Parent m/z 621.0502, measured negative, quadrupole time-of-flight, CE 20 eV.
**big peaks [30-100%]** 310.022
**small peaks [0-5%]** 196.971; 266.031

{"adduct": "[2M-H]-", "formula": "C13H13NO4S2", "fragments": "310.022 C13H12NO4S2-", "smiles": "O=C(O)C1CC(NS(=O)(=O)c2csc3ccccc23)C1", "name": "3-(1-benzothiophene-3-sulfonamido)cyclobutane-1-carboxylic acid"}
